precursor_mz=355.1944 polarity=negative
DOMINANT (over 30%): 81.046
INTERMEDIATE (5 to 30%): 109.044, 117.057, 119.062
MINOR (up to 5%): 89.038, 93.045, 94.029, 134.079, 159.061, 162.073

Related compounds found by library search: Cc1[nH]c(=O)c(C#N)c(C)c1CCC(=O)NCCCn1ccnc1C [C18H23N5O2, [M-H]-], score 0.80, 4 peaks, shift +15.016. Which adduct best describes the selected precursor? [M-H]-. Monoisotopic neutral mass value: 356.2012. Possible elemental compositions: C20H25FN4O (+1.2 ppm), C13H33N4O3PS (+1.6 ppm), C16H34Cl2N2O2 (+5.5 ppm), C21H34Cl2 (-5.8 ppm), C17H29FN4OS (-8.2 ppm); 44 CHNOPSFCl formulas within 10 ppm. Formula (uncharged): C20H25FN4O. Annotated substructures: urea, benzene ring, piperidine, imidazole, aryl fluoride. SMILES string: n1c[nH]c2c1CC(NC(=O)N1CCC(c3ccc(F)cc3C)CC1)CC2. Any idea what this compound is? 4-(4-fluoro-2-methylphenyl)-N-(4,5,6,7-tetrahydro-1H-1,3-benzodiazol-5-yl)piperidine-1-carboxamide. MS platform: Bruker timsTOF Pro 2. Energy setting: 60 eV. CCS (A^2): 184.6.
